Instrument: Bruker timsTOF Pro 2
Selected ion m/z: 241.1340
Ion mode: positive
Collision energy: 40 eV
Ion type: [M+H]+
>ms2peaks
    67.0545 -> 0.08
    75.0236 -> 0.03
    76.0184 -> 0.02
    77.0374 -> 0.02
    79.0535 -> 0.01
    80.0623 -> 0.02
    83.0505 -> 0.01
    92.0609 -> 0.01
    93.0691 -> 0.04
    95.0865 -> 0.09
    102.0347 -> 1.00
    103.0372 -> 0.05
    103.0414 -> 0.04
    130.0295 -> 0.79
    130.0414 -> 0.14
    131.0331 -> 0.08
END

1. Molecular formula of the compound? C15H16N2O
2. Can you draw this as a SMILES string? c1ccc(C#N)cc1C(=O)NC(C1CC1)C1CC1
